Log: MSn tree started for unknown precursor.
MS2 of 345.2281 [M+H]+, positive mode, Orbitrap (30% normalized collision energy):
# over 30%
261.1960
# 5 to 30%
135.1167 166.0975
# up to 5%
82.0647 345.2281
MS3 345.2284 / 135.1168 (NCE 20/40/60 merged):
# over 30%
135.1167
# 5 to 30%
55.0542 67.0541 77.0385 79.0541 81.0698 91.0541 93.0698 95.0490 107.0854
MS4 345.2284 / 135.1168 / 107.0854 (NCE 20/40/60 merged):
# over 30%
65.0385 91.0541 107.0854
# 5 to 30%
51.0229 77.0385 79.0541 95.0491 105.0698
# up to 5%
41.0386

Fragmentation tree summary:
C19H29N4O2+, minus C9H14N4O2 gives C10H15+, minus C2H4 gives C8H11+
Formula: C19H28N4O2
Smiles: Cc1nc(C2CCCN2CC(=O)NC2C3CC4CC(C3)CC2C4)no1
